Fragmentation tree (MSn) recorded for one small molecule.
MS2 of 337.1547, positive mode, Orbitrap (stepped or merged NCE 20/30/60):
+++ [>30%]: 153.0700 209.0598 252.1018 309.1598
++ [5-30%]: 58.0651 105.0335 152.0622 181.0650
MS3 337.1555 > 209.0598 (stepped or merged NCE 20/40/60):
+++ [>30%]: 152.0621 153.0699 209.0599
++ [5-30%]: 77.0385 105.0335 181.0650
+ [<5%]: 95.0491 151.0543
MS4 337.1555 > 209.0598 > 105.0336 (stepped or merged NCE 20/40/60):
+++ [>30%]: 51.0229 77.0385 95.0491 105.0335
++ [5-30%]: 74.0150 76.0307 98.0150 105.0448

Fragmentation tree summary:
C20H21N2O3+ -(C6H12N2O)-> C14H9O2+ -(C7H4O)-> C7H5O+
1. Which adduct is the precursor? [M+H]+
2. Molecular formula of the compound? C20H20N2O3
3. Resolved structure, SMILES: C1(C)(C)C(=O)NCCN1C(=O)c1ccc(C(=O)c2ccccc2)cc1
